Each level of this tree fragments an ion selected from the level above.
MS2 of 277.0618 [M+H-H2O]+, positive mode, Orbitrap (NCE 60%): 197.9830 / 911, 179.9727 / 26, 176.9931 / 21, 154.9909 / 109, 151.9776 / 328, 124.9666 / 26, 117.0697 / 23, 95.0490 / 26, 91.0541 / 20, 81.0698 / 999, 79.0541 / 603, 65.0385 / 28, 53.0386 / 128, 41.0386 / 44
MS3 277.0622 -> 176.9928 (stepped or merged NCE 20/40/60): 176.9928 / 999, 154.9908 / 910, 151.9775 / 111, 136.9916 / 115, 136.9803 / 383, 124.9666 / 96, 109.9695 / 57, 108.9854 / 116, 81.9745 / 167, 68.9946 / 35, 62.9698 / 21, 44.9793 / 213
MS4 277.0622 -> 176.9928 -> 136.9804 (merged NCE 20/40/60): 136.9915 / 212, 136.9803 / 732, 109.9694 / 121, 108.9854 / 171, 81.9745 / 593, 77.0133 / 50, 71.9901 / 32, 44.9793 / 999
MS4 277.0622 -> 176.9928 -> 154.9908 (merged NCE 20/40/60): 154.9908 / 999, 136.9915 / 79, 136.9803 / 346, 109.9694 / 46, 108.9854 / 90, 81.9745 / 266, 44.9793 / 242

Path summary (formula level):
C11H12F3N2OS+ -(C6H9F)-> C5H3F2N2OS+ -(F2H2)-> C5HN2OS+
1. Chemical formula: C11H13F3N2O2S
2. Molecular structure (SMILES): O=C(NCC1(O)CCCC1)c1ncsc1C(F)(F)F
